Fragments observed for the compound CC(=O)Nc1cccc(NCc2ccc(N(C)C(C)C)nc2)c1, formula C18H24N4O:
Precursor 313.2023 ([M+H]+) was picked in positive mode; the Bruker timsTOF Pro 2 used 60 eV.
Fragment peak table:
strong (>30%): 93.0576 [C6H7N+] 121.0766 [C7H9N2+]
medium (5-30%): 80.0498 [C5H6N+] 92.0499 [C6H6N+] 94.0654 [C6H8N+] 105.0451 [C6H5N2+] 107.0607 [C6H7N2+] 109.0766 [C6H9N2+]
